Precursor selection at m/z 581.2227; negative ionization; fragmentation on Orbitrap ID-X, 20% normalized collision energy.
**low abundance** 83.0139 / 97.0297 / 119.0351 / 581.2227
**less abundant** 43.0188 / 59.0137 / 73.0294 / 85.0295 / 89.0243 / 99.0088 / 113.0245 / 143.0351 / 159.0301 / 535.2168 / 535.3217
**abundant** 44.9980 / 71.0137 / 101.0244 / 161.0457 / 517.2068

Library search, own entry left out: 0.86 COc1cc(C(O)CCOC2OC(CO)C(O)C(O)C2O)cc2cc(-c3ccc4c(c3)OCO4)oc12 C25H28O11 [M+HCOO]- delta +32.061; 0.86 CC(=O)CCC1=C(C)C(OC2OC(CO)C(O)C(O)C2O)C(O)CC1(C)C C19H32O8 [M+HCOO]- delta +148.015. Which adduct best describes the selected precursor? [M+HCOO]-. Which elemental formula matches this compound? C27H36O11. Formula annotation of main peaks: 535.2168 C27H35O11-; 517.2068 C27H33O10-; 161.0457 C6H9O5-; 113.0245 C5H5O3-; 101.0244 C4H5O3-; 73.0294 C3H5O2-; 71.0137 C3H3O2-; 44.9980 CHO2-. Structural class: Phenylpropanoids and polyketides > 2-arylbenzofuran flavonoids. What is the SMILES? COc1ccc(C2Oc3c(OC)cc(CCCO)cc3C2COC2OC(CO)C(O)C(O)C2O)cc1OC.
